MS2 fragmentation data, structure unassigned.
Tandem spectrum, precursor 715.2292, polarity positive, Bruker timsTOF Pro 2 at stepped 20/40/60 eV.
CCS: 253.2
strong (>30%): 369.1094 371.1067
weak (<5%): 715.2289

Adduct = [2M+Na]+
Formula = C17H19ClN4O2
Smiles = O=C(NCc1nc(-c2cccc(Cl)c2)no1)N1CCC2(CCC2)C1
